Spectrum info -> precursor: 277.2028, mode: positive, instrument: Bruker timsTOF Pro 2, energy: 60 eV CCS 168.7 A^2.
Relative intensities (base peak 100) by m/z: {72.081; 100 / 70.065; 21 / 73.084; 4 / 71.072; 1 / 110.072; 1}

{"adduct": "[M+H]+", "candidate_formulas": "C15H24N4O (+1.9 ppm), C12H25FN4O2 (-2.3 ppm), C15H32S2 (+3.6 ppm), C14H29ClN2O (-4.8 ppm), C8H21FN10 (+7.4 ppm); 7 CHNOPSFCl formulas within 10 ppm", "formula": "C15H24N4O", "precursor_ion": "C15H25N4O+", "fragments": "72.081 C4H10N+; 70.065 C4H8N+", "smiles": "c1(NC(=O)C2CC23CCCC3)ccn(CCN(C)C)n1"}
